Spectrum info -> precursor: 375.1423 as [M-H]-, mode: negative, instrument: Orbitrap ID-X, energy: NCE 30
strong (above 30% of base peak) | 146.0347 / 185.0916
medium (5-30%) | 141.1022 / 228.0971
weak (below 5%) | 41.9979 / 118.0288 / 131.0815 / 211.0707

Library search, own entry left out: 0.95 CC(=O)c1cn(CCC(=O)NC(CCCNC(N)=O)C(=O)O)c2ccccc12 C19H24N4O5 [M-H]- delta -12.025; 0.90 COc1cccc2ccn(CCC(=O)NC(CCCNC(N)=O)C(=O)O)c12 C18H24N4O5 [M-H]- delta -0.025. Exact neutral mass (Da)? 376.1495. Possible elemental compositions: C16H25F5O2S (+0.1 ppm), C16H20N6O5 (+0.2 ppm), C12H25FN2O10 (+0.7 ppm), C15H24F4O6 (-3.5 ppm), C10H29N6O3PS2 (+4.1 ppm); 51 CHNOPSFCl formulas within 5 ppm. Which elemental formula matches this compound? C16H20N6O5. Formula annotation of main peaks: 41.9979 CNO-. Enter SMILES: NC(=O)NCCCC(NC(=O)CCn1nnc2ccccc2c1=O)C(=O)O.
